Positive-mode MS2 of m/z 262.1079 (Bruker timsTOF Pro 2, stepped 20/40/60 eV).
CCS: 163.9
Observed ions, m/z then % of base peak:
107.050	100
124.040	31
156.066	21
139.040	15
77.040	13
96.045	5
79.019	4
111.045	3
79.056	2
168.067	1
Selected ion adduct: [M+H]+
Monoisotopic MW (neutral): 261.1001
Looking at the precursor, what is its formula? C14H16NO4+
Assign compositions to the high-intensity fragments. 156.066 C7H10NO3+, 139.040 C7H7O3+, 124.040 C6H6NO2+, 107.050 C7H7O+, 96.045 C5H6NO+, 79.019 C5H3O+, 77.040 C6H5+
Write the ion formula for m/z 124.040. C6H6NO2+
What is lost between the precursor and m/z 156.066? C7H6O
Are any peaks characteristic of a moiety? 107.050 = hydroxybenzyl; 77.040 = phenyl
Chemical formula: C14H15NO4
Index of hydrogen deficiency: 8
Which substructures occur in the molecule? amide, phenol, methoxy, benzene ring, furan
Inferred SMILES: COCc1ccc(C(=O)NCc2ccc(O)cc2)o1
